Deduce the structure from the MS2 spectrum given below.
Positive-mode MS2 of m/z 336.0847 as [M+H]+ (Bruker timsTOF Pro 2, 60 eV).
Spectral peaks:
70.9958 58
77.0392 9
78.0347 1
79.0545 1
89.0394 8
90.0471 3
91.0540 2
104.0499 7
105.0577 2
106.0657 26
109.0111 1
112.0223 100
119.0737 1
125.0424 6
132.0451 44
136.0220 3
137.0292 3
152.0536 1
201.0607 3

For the [M+H]+ case the neutral comes to 336.0847 - 1.0073 = 335.0774 Da.
86 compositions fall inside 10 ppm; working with C15H17N3O2S2 (+3.6 ppm; RDBE 9).
Main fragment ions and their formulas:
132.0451 C8H6NO+, loss of C7H12N2OS2
112.0223 C5H6NS+, loss of C10H12N2O2S
106.0657 C7H8N+, loss of C8H10N2O2S2
89.0394 C7H5+, loss of C8H13N3O2S2
77.0392 C6H5+, loss of C9H13N3O2S2; phenyl
The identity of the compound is CSCc1ccc(NC(=O)C(=O)NCc2csc(C)n2)cc1, formula C15H17N3O2S2.
